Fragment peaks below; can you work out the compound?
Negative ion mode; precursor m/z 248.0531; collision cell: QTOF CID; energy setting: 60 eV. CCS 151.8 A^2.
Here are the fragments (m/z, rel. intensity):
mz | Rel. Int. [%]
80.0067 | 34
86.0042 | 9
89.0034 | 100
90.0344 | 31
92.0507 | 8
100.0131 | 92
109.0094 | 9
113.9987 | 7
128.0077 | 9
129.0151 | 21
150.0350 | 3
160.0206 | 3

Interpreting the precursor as [M-H]- gives M = 248.0531 + 1.0073, i.e. 249.0604 Da.
Taking C13H9F2NO2 from the 23 candidates at 10 ppm (+1.0 ppm error, RDBE 9).
Main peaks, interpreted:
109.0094 C6H2FO-, loss of C7H6FNO
100.0131 C5H2F2-, loss of C8H6NO2
90.0344 C6H4N-, loss of C7H4F2O2
89.0034 C6HO-, loss of C7H7F2NO
80.0067 C5HF-, loss of C8H7FNO2
The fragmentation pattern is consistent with C#CCN(CC#C)C(=O)c1c(O)cc(F)cc1F, formula C13H9F2NO2.
